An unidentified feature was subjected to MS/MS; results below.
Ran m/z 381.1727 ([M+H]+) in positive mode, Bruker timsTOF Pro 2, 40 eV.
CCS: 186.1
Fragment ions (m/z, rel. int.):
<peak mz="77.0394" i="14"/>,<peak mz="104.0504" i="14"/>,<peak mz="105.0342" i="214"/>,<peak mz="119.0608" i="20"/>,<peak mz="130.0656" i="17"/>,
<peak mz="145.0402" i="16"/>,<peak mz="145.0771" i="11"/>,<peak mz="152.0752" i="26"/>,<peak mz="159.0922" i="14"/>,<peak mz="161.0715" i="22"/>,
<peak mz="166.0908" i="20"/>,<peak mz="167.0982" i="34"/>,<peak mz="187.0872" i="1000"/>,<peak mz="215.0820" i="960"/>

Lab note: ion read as [M+H]+, so M = 381.1727 - 1.0073 = 380.1654 Da.
Tolerance 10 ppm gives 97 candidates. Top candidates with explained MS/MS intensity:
C22H25N2O2P +0.2 ppm, 100%
C14H21FN10S -0.3 ppm, 100%
C16H24F4N4S -0.9 ppm, 100%
C21H21FN4O2 +1.5 ppm, 100%
C13H20N10O4 -3.9 ppm, 100%
Coverage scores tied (C21H21FN4O2, C13H20N10O4); formula set to C21H21FN4O2 (+1.5 ppm, RDBE 13).
How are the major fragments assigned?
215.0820 C12H11N2O2+, loss of C9H11FN2
167.0982 C9H12FN2+, loss of C12H10N2O2
Substructures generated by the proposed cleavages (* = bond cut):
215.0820 *C(=O)CCCc1nnc(-c2ccccc2)o1
167.0982 *N1CCN(C)c2ccc(F)cc21
The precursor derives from 1-(7-fluoro-4-methyl-1,2,3,4-tetrahydroquinoxalin-1-yl)-4-(5-phenyl-1,3,4-oxadiazol-2-yl)butan-1-one (C21H21FN4O2), SMILES CN1CCN(C(=O)CCCc2nnc(-c3ccccc3)o2)c2cc(F)ccc21.
